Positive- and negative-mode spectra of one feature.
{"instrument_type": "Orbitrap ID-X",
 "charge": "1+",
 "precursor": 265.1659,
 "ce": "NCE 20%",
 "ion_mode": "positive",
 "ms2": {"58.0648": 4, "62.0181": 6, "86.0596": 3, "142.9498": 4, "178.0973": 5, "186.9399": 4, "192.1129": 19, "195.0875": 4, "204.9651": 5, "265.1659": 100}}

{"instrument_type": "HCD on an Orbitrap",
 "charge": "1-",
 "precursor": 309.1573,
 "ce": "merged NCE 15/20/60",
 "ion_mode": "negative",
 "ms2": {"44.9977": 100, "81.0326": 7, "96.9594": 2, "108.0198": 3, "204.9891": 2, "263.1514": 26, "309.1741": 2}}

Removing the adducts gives 264.1586 from 265.1659 as [M+H]+, 264.1591 from 309.1573 as [M+HCOO]-.
- Molecular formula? C13H20N4O2
- Exercise: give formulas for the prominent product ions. from the [M+HCOO]- precursor, 263.1514 C13H19N4O2-; 81.0326 C3H3N3-
- Proposed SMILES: CN(C)C(=O)Cn1cc(NC(=O)C2CC2(C)C)cn1
